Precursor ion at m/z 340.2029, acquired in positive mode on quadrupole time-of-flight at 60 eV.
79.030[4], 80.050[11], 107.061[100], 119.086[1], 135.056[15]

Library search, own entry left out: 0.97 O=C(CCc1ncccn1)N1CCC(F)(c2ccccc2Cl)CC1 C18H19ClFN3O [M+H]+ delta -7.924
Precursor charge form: [M+H]+
Candidate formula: C20H25N3O2
Major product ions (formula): 135.056 C7H7N2O+, 107.061 C6H7N2+, 80.050 C5H6N+
What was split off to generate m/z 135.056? C13H19NO
Predicted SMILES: Cc1ccc(C)c(C2CN(C(=O)CCc3ccncn3)C(C)CO2)c1
